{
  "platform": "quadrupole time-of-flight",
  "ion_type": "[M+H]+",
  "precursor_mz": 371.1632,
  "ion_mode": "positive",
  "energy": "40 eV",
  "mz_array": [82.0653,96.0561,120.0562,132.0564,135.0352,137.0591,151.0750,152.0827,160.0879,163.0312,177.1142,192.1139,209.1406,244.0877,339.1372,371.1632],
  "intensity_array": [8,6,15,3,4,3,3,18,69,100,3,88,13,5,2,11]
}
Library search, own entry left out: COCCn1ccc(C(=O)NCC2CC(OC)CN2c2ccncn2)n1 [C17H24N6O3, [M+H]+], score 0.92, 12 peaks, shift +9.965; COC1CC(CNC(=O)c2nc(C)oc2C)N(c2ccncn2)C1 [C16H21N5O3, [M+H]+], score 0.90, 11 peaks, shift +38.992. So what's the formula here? C18H19FN6O2. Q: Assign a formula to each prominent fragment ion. 244.0877 C13H11FN3O+; 163.0312 C8H4FN2O+; 120.0562 C6H6N3+; 96.0561 C4H6N3+; 82.0653 C5H8N+. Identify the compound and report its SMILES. n1cnccc1N1CC(OC)CC1CNC(=O)c1cc(F)cc2[nH]cnc12. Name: 6-fluoro-N-{[(2S,4S)-4-methoxy-1-(pyrimidin-4-yl)pyrrolidin-2-yl]methyl}-1H-1,3-benzodiazole-4-carboxamide.
